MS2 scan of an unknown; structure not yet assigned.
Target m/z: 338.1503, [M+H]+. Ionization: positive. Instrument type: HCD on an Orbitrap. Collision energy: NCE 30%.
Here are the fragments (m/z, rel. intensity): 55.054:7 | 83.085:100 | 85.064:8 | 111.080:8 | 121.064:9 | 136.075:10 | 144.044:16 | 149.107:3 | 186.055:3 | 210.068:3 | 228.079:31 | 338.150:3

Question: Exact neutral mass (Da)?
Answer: 337.1445
Question: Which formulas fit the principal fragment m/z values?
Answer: 228.079 C11H15ClNO2+; 144.044 C9H6NO+; 83.085 C6H11+
Question: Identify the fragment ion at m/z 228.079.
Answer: C11H15ClNO2+
Question: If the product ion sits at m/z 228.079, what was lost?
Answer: C7H10O
Question: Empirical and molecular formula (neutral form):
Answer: C18H24ClNO3
Question: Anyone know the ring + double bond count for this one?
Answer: 7
Question: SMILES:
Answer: O=C(Nc1cc(Cl)ccc1OCC1CCCO1)C1CCCCC1
